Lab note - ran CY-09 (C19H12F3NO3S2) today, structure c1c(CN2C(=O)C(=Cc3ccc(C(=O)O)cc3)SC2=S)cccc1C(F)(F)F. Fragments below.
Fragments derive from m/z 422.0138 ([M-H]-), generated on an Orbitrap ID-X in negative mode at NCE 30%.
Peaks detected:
57.9752: 53 = CNS-
161.0063: 5 = C9H5OS-
163.9755: 28 = C8H4S2-
179.0167: 6 = C9H7O2S-
190.9860: 3
218.9810: 100
302.0787: 6 = C17H11F3NO-
378.0225: 56 = C18H11F3NOS2-
